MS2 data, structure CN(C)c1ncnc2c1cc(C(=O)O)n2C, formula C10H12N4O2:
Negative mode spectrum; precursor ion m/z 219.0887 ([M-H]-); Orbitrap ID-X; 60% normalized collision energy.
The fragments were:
159.0668;100 117.0452;82 103.0296;44 130.0404;21 132.0561;19 160.0745;18 175.0982;16 148.0510;15
